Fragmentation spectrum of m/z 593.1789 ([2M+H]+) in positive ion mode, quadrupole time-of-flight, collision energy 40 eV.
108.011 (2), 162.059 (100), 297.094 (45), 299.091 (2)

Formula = C10H20N2O4S2
Fragments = 297.094 C10H21N2O4S2+; 162.059 C6H12NO2S+
Smiles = O=S(=O)(NC1CCCN(S(C)(=O)=O)C1)C1(C)CC1
